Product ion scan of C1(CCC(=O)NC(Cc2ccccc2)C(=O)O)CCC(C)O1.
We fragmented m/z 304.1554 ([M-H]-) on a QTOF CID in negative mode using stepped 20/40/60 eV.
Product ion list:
91.0545 / 5 [C7H7-]
103.0548 / 11 [C8H7-]
112.0765 / 2 [C6H10NO-]
147.0450 / 25 [C9H7O2-]
156.1033 / 6 [C8H14NO2-]
164.0717 / 80 [C9H10NO2-]
168.1025 / 6 [C9H14NO2-]
216.1386 / 3 [C14H18NO-]
304.1551 / 100 [C17H22NO4-]
CCS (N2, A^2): 189.1
